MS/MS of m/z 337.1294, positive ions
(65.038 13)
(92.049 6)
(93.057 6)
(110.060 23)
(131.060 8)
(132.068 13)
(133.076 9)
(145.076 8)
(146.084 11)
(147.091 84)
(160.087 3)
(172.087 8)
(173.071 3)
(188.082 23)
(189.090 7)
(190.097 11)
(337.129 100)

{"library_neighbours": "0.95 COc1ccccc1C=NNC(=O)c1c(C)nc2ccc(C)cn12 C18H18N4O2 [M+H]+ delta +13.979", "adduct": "[M+H]+", "neutral_mass": "336.1222", "formula": "C18H16N4O3", "smiles": "Cc1ccn2c(C(=O)NN=Cc3ccc4c(c3)OCO4)c(C)nc2c1", "instrument": "Orbitrap ID-X, MSn scans merged into one pseudo-MS2", "collision_energy": "NCE 20/40/45/60 merged"}
